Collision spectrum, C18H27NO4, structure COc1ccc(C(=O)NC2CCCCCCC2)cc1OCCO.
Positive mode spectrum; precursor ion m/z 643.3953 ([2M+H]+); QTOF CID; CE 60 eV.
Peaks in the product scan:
Abundant, 30-100%: m/z 212.0925 322.2025
Less abundant, 5-30%: m/z 123.0450 125.0605 151.0761 168.0669 194.0823 195.0671
CCS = 260.5
